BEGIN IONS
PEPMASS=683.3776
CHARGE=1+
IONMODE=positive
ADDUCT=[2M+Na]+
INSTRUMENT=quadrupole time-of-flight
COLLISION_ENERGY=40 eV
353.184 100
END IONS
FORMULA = C19H26N2O3
FRAGMENTS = 353.184 C19H26N2NaO3+
